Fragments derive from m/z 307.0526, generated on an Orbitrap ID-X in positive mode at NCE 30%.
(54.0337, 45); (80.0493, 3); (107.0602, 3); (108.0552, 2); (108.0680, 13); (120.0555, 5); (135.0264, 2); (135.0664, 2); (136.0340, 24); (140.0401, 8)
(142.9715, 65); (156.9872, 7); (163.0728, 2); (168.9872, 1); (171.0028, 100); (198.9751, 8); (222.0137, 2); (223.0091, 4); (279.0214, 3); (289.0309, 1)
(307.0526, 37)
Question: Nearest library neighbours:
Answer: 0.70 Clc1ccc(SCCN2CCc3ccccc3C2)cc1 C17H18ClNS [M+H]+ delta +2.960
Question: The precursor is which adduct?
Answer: [M+H]+
Question: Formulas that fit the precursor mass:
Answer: C12H11ClN6S (-0.4 ppm), C7H16FN2O6PS (+0.8 ppm), C10H7FN8OS (+1.9 ppm), C11H12ClF5O2 (+2.4 ppm), C11H15ClN2O4S (+4.0 ppm); 42 CHNOPSFCl formulas within 5 ppm
Question: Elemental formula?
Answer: C12H11ClN6S
Question: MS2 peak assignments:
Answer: 171.0028 C8H8ClS+; 142.9715 C6H4ClS+; 136.0340 C8H8S+
Question: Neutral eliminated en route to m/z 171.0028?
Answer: C4H4N6
Question: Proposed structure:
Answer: Clc1ccc(SCCNc2ccc3nnnn3n2)cc1
